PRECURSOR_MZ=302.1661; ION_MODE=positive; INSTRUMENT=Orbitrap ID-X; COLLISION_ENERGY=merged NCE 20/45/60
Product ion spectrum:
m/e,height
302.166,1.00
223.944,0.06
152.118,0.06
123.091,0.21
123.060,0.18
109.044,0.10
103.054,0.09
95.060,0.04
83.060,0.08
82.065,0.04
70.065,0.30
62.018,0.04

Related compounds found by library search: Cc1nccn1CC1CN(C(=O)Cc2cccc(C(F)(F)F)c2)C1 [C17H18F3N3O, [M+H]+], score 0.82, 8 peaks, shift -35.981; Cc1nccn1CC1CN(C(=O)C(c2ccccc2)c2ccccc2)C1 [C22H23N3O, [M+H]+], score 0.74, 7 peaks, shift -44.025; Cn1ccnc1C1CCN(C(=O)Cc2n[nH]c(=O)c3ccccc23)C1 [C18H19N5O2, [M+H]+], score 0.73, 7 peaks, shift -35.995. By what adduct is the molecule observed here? [M+H]+. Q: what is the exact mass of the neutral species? 301.1590. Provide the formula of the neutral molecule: C17H20FN3O. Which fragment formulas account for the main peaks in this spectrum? 152.118 C8H14N3+, 123.091 C7H11N2+, 123.060 C8H8F+, 109.044 C7H6F+, 103.054 C8H7+, 95.060 C5H7N2+, 83.060 C4H7N2+, 70.065 C4H8N+. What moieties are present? amide; benzene ring; imidazole; aryl fluoride. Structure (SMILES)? Cc1nccn1CC1CN(C(=O)CCc2ccccc2F)C1.
